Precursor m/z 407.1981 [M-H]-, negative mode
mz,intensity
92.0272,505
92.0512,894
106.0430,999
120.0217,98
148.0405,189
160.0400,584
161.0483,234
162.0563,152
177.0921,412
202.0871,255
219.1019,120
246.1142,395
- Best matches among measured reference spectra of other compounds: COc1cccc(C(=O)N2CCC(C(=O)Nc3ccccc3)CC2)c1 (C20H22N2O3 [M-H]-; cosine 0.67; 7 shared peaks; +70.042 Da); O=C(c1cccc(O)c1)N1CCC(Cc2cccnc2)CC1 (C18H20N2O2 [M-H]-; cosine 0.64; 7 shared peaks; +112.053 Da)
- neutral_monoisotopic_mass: 408.2049
- Empirical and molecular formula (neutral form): C24H28N2O4
- Functional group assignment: amide; benzene ring; piperidine
- Resolved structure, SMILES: O=C(Nc1ccccc1)C1CCN(C(=O)c2ccc(OCC3CCCO3)cc2)CC1
- Which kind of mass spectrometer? Bruker timsTOF Pro 2
- Which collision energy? 60 eV
- CCS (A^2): 201.6
